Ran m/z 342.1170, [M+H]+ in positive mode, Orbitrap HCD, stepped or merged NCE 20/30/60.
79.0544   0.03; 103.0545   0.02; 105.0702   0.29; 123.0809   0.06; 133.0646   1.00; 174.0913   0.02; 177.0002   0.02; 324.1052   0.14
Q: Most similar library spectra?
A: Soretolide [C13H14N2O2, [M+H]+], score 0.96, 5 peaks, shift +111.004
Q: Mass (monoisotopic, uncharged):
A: 341.1086
Q: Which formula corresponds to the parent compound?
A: C19H19NO3S
Q: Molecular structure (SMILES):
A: Cc1ccc(C(=O)NCC(O)c2cc(-c3ccco3)cs2)c(C)c1
